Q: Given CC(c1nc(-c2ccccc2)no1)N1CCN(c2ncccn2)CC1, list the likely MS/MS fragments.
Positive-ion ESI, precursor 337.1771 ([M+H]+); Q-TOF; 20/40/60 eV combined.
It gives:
- high (above 30% of base peak): 122.072 148.087 191.130
- mid (5-30%): 79.029
- low (below 5%): 106.040 133.064 162.091
